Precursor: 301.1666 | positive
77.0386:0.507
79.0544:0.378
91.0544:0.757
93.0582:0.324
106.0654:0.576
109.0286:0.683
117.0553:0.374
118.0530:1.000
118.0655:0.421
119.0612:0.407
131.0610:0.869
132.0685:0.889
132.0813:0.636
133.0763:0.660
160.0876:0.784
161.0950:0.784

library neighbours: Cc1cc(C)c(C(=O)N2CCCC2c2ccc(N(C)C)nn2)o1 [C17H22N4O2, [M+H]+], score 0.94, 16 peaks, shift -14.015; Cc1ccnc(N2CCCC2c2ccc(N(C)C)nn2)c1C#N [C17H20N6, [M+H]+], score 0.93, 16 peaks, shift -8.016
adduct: [M+H]+
formula: C16H20N4O2
rdbe: 9
smiles: c1cc(N(C)C)nnc1C1CCCN1C(=O)c1occc1C
instrument: Bruker timsTOF Pro 2
collision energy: 60 eV
ccs: 170.8
